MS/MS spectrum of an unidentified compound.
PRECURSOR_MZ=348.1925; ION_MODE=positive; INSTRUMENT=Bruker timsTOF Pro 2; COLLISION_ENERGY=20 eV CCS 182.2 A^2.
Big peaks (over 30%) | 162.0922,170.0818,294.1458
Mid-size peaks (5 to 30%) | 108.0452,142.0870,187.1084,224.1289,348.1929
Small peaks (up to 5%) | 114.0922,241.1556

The [M+H]+ assignment implies a neutral mass of 348.1925 - 1.0073 = 347.1852 Da.
35 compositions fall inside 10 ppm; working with C18H25N3O4 (+2.1 ppm; RDBE 8).
Consistent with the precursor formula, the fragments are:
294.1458 C14H20N3O4+, loss of C4H6
187.1084 C8H15N2O3+, loss of C10H11NO
170.0818 C8H12NO3+, loss of C10H14N2O
162.0922 C10H12NO+, loss of C8H14N2O3
142.0870 C7H12NO2+, loss of C11H14N2O2
114.0922 C6H12NO+, loss of C12H14N2O3
108.0452 C6H6NO+, loss of C12H20N2O3
Observed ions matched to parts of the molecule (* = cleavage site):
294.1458 *Oc1ccc(CNC(=O)CN2CCCCC(O)C2=O)cn1
187.1084 *NC(=O)CN1CCCCC(O)C1=O
170.0818 *C(=O)CN1CCCCC(O)C1=O
162.0922 *Cc1ccc(OCC2CC2)nc1
Conclusion: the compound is O=C(CN1CCCCC(O)C1=O)NCc1ccc(OCC2CC2)nc1, formula C18H25N3O4.
